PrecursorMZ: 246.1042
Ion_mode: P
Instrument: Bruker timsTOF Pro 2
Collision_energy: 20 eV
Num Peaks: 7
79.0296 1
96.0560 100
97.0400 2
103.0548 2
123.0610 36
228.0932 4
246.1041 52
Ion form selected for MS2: [M+H]+. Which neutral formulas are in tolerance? C13H12FN3O (+2.0 ppm), C10H13F2N3O2 (-2.7 ppm), C6H9F2N9 (+8.3 ppm), C8H18F2NO3P (-9.4 ppm); 13 CHNOPSFCl formulas within 10 ppm. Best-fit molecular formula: C13H12FN3O. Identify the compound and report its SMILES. CC(C(=O)Nc1cnccn1)c1cccc(F)c1.
